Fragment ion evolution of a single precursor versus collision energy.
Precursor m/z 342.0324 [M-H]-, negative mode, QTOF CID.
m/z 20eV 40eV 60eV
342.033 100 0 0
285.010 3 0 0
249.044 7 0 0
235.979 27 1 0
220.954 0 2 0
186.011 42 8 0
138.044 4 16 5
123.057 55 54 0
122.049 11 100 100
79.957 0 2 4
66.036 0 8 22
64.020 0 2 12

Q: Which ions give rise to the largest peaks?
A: 123.057 C6H7N2O-; 66.036 C4H4N-; 64.020 C4H2N-
Q: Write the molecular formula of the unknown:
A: C13H14ClN3O4S
Q: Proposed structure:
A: S(=O)(=O)(Nc1ccc(OC)c(Cl)c1)c1c[nH]c(C(=O)NC)c1
